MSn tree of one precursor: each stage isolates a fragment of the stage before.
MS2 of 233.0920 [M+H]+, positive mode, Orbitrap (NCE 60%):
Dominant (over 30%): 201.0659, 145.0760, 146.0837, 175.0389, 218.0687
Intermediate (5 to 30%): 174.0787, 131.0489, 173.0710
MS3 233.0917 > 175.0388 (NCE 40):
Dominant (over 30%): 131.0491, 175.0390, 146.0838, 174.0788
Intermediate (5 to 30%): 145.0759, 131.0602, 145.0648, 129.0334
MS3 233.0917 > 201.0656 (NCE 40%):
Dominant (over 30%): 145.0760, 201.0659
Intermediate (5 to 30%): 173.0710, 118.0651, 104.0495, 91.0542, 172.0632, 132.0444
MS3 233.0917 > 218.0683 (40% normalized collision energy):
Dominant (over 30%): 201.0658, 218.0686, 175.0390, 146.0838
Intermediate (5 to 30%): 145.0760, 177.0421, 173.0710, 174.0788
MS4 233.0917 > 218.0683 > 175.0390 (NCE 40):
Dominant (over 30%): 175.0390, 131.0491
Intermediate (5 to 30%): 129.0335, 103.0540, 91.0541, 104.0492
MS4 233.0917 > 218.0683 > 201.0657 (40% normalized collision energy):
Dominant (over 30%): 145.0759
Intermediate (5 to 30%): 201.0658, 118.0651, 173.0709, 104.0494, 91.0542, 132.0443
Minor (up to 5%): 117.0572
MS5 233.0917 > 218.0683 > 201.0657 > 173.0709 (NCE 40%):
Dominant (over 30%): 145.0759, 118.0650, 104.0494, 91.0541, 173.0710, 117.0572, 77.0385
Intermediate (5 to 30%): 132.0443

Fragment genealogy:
C12H13N2O3+ -(C2H6N2)-> C10H7O3+
C12H13N2O3+ -(CH4O)-> C11H9N2O2+
C12H13N2O3+ -(CH3)-> C11H10N2O3+ -(CH3N2)-> C10H7O3+
C12H13N2O3+ -(CH3)-> C11H10N2O3+ -(HO)-> C11H9N2O2+ -(CO)-> C10H9N2O+
1. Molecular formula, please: C12H12N2O3
2. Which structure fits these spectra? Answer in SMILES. COc1ccc(C(=O)O)cc1-c1ccn(C)n1
